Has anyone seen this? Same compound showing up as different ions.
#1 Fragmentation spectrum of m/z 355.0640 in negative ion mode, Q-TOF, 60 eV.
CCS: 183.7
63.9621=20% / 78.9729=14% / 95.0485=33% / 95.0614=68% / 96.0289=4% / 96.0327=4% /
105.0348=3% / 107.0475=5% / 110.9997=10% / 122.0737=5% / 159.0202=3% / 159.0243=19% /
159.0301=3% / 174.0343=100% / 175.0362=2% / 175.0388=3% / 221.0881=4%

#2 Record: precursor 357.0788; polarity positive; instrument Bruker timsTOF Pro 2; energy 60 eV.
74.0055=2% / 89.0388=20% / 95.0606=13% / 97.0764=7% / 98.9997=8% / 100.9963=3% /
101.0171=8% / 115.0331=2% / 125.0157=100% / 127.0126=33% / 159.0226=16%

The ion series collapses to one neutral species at 356.0713 from 355.0640 as [M-H]-, 356.0715 from 357.0788 as [M+H]+.
From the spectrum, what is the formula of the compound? C14H17ClN4O3S. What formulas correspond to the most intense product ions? from the [M+H]+ precursor, 159.0226 C5H7N2O2S+, 125.0157 C7H6Cl+, 101.0171 C3H5N2S+, 95.0606 C5H7N2+, 89.0388 C7H5+. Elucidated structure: O=S(=O)(NCC(=O)NCc1ccc(Cl)cc1)c1cn(C)c(C)n1.
